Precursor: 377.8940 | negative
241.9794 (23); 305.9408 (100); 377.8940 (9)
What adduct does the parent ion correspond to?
[M-H]-
Exact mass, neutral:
378.9022
Give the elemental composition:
C8H8Cl3N3O4S2
What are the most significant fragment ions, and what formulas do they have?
305.9408 C8H5ClN3O4S2-, 241.9794 C8H5ClN3O2S-
Any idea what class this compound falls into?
Organoheterocyclic compounds > Thiadiazines > Benzothiadiazines
Proposed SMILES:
Clc1cc2c(cc1S(N)(=O)=O)S(=O)(=O)NC(C(Cl)Cl)N2
Instrument:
Orbitrap ID-X
Which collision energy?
NCE 15%
